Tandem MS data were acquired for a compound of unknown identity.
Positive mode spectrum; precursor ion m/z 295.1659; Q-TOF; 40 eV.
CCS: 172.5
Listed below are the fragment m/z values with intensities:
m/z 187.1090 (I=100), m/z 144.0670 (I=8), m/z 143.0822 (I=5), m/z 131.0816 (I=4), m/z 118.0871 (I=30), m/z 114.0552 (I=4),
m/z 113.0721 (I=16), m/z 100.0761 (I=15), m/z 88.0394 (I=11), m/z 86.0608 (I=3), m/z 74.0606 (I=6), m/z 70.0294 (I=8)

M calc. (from [M+H]+): 295.1659 - 1.0073 = 294.1586 Da
Candidates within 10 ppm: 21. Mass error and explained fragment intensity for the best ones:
C12H23FN2O5 -1.6 ppm, 100%
C15H22N2O4 +2.3 ppm, 100%
C9H23N6O3P +5.8 ppm, 100%
C8H19FN8O3 +7.5 ppm, 100%
Coverage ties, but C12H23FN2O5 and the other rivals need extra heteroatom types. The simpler C15H22N2O4 is right (+2.3 ppm; RDBE 6).
Peak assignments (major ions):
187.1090 C8H15N2O3+, loss of C7H8O
144.0670 C6H10NO3+, loss of C9H13NO
143.0822 C6H11N2O2+, loss of C9H12O2
118.0871 C5H12NO2+, loss of C10H11NO2
113.0721 C5H9N2O+, loss of C10H14O3
100.0761 C5H10NO+, loss of C10H13NO3; methylene-morpholinium
88.0394 C3H6NO2+, loss of C12H17NO2
74.0606 C3H8NO+, loss of C12H15NO3
70.0294 C3H4NO+, loss of C12H19NO3
Explained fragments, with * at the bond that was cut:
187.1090 *CCNC(=O)N1CCOC(CO)C1
144.0670 *C(=O)N1CCOC(CO)C1
118.0871 *N1CCOC(CO)C1
100.0761 *CC1CN(*)CCO1
Structure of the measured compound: 2-(hydroxymethyl)-N-[2-(4-methylphenoxy)ethyl]morpholine-4-carboxamide, C15H22N2O4, Cc1ccc(OCCNC(=O)N2CCOC(CO)C2)cc1.
